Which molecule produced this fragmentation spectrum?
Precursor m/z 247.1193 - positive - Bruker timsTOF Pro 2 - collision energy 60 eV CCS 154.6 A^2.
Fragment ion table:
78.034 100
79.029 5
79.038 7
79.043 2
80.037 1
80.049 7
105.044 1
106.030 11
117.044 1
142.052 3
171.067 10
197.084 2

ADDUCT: [M+H]+
FORMULA: C12H14N4O2
NAME: N-[1-(2-methoxyethyl)-1H-pyrazol-3-yl]pyridine-3-carboxamide
SMILES: COCCn1ccc(NC(=O)c2cccnc2)n1
